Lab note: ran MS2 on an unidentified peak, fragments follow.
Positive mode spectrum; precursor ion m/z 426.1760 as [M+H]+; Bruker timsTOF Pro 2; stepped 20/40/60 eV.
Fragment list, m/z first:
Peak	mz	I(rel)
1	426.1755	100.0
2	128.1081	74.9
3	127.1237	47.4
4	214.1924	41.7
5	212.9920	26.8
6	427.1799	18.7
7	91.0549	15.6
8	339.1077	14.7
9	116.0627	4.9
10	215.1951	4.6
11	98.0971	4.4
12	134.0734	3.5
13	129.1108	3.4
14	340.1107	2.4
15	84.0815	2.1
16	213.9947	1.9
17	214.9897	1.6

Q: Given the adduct [M+H]+, what is the neutral mass? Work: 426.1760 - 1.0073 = 425.1687 Da.
Allowing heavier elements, C20H32BrN3O2 fits at +2.2 ppm (RDBE 6).
Annotated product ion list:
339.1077 C16H24BrN2O+, loss of morpholine (C4H9NO)
214.1924 C11H24N3O+, loss of C9H9BrO
212.9920 C9H10BrO+, loss of C11H23N3O
128.1081 C7H14NO+, loss of C13H19BrN2O
127.1237 C7H15N2+, loss of C13H18BrNO2
116.0627 C9H8+, loss of C11H25BrN3O2
98.0971 C6H12N+, loss of C14H21BrN2O2
Fragment-to-structure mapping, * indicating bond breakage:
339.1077 *CC(C)N1CCN(C(C)(CO)c2ccc(Br)cc2)CC1
214.1924 *N1CCN(C(C)CN2CCOCC2)CC1
212.9920 *C(C)(CO)c1ccc(Br)cc1
128.1081 *C(C)CN1CCOCC1
Formula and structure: C20H32BrN3O2; C1CN(C(C)CN2CCOCC2)CCN1C(C)(CO)c1ccc(Br)cc1
FYI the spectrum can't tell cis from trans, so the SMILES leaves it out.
